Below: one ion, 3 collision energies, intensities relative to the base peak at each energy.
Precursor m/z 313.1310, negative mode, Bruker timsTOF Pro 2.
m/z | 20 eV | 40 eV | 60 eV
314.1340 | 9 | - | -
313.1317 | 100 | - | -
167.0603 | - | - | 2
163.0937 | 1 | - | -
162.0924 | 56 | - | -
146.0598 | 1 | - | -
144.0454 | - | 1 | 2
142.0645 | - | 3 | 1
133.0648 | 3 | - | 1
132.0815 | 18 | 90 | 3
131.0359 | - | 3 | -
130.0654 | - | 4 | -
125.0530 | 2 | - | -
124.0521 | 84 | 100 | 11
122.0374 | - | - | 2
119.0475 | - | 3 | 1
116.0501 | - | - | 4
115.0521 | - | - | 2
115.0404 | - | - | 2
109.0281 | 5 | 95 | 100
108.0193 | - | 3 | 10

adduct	[M-H]-
fragments	162.0924 C10H12NO-, 132.0815 C9H10N-, 124.0521 C5H6N3O-, 108.0193 C4H2N3O-
formula	C16H18N4O3
smiles	O(C)c1cc(NC(=O)N2CCOC(c3ccccc3)C2)ncn1
name	N-(6-methoxypyrimidin-4-yl)-2-phenylmorpholine-4-carboxamide
